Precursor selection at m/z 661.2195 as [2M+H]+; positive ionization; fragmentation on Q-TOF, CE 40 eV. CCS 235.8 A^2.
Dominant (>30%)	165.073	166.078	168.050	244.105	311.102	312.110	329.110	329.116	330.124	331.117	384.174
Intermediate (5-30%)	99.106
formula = C14H22N2O3S2
fragments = 165.073 C10H13S+
rdbe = 5
smiles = CCS(=O)(=O)NCC(=O)NCc1cc2c(s1)CCCCC2
